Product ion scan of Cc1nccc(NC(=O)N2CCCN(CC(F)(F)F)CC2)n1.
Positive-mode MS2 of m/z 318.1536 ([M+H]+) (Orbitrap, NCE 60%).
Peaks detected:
44.0494,3 56.0494,2 58.0650,13 69.0446,4 93.0445,3 95.0238,5 112.0367,4 126.0524,5 136.0505,100 140.0681,11 155.0790,4 181.0584,3 183.1105,5
